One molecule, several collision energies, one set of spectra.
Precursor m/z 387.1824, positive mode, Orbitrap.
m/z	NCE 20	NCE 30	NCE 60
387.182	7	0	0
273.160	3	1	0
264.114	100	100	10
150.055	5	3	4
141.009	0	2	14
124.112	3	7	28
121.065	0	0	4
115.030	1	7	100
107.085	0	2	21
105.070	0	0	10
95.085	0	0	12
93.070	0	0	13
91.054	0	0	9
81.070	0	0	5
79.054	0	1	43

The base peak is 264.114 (C13H15FN3O2+) when the collision energy is low and 115.030 (C4H4FN2O+) when it is high.
adduct	[M+H]+
formula	C20H23FN4O3
smiles	C1CC2CN(C(=O)Nc3cccc(OC)c3)CC2(COc2ncc(F)cn2)C1
